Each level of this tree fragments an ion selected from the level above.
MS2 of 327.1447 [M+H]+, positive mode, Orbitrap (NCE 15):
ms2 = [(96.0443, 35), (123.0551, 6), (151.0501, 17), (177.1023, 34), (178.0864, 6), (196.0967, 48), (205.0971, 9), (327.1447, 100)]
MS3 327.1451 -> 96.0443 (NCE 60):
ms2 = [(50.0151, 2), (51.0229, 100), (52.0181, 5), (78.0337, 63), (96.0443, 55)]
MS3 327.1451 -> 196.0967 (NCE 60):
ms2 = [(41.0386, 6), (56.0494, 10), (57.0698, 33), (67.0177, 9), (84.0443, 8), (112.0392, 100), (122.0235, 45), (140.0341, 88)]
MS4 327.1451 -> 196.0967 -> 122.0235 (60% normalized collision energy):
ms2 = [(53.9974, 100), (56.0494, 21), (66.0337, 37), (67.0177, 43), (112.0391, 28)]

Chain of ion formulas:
C17H19N4O3+ -(C12H13N3O2)-> C5H6NO+
Predicted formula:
C17H18N4O3
Canonical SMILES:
CC(C)Cn1cccc(-c2nc(Cn3ccccc3=O)no2)c1=O
